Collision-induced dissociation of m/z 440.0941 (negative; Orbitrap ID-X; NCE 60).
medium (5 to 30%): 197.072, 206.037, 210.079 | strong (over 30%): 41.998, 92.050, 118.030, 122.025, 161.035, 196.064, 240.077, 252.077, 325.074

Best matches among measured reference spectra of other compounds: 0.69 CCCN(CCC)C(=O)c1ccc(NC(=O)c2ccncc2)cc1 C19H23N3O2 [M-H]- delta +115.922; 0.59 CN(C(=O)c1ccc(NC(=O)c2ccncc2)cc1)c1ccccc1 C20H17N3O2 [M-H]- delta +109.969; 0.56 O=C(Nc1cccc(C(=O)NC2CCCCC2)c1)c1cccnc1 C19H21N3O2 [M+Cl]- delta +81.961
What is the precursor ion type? [M+Cl]-
Neutral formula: C23H20ClN3O2
Any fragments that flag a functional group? 41.998 = cyanate
Candidate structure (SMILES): O=C(NCC1(c2ccc(Cl)cc2)CC1)c1ccc(NC(=O)c2ccncc2)cc1
